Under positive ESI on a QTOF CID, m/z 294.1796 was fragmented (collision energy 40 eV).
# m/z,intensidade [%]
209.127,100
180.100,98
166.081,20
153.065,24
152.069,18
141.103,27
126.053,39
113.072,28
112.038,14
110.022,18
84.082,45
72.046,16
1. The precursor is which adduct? [M+H]+
2. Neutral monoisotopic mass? 293.1715
3. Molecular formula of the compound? C13H22F3N3O
4. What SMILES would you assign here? CC1(C)CN(CC(F)(F)F)CCN1CC(=O)NC1CC1
